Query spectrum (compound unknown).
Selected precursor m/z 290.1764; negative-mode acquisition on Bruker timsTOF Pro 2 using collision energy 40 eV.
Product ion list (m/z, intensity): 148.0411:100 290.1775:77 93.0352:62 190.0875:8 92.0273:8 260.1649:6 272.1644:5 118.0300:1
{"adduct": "[M-H]-", "precursor_ion": "C17H24NO3-", "formula": "C17H25NO3", "rdbe": "6", "groups": "amide; phenol; benzene ring", "name": "N-[2,2-dimethyl-3-(oxan-4-yl)propyl]-3-hydroxybenzamide", "smiles": "C1CC(CC(C)(C)CNC(=O)c2cccc(O)c2)CCO1"}
